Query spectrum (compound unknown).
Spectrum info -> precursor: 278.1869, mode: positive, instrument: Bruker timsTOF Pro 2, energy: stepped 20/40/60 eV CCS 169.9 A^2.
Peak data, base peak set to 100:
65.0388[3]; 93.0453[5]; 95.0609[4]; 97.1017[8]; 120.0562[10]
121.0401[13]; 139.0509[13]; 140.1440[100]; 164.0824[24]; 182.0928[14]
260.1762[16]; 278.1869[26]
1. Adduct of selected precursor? [M+H]+
2. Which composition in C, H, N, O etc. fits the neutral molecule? C15H23N3O2
3. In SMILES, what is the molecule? Cc1ccc(C(=O)N(CCO)CC2CCCCC2)nn1
4. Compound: N-(cyclohexylmethyl)-N-(2-hydroxyethyl)-6-methylpyridazine-3-carboxamide
